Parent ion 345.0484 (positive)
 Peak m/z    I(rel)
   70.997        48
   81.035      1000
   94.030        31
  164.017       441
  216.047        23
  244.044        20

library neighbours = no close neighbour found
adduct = [M+H]+
formula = C15H12N4O2S2
groups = thioether, furan, thiazole
smiles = c1coc(Cn2cnnc2SCc2csc(-c3ccoc3)n2)c1
instrument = Bruker timsTOF Pro 2
collision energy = 40 eV
ccs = 174.8
